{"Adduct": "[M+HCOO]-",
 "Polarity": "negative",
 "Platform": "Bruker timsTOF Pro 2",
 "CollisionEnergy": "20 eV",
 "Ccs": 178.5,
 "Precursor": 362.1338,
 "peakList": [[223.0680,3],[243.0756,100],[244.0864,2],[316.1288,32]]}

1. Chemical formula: C14H18F3N3O2
2. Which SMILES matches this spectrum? c1cc(C(F)(F)F)cnc1N1CCCC(O)(CC(=O)NC)C1
